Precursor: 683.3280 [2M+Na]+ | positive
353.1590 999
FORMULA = C17H22N4O3
INSTRUMENT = Bruker timsTOF Pro 2
COLLISION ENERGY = 20/40/60 eV combined
CCS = 246.8
